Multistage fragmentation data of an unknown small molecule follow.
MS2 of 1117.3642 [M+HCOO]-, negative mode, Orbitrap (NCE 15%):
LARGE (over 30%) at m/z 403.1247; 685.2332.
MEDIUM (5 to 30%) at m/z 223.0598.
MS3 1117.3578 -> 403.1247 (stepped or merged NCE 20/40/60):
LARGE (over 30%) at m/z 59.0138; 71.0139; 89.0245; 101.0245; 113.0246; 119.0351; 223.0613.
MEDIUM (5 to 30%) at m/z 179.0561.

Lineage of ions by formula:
C49H65O29- -(C32H42O18)-> C17H23O11-
FORMULA	C48H64O27
CLASS	Saccharolipids
SMILES	CC=C1C(OC2OC(CO)C(O)C(O)C2O)OC=C(C(=O)OC)C1CC(=O)OCC1OC(OCCc2ccc(O)cc2)C(OC(=O)CC2C(C(=O)OC)=COC(OC3OC(CO)C(O)C(O)C3O)C2=CC)C(O)C1O
NAME	Oleonuezhenide
